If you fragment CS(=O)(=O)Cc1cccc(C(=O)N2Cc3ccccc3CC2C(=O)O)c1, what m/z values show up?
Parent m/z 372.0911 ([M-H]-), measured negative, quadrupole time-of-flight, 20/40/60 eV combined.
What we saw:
63.9613  0.03 "O2S-"
78.9850  0.28 "CH3O2S-"
105.0702  0.04 "C8H9-"
130.0659  0.02 "C9H8N-"
132.0811  0.03 "C9H10N-"
158.0610  0.03 "C10H8NO-"
160.0768  0.03 "C10H10NO-"
264.1395  0.63
328.1010  0.09 "C18H18NO3S-"
372.0910  1.00 "C19H18NO5S-"
Collision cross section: 239.7
